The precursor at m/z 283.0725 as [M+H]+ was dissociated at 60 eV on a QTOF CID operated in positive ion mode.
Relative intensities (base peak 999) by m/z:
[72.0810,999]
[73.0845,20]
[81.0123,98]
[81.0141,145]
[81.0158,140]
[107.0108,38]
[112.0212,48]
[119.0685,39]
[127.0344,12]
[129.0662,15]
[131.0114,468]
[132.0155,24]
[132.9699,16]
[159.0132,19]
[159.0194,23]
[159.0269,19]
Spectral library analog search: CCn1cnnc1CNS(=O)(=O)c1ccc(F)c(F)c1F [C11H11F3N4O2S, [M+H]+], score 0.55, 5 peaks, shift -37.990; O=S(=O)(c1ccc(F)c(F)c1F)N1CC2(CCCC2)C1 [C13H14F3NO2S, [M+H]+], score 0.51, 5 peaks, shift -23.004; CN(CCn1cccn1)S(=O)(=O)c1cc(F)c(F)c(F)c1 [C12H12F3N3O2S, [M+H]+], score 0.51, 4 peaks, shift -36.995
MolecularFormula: C10H13F3N2O2S
Annotation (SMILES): CC(C)(CN)NS(=O)(=O)c1cc(F)c(F)c(F)c1
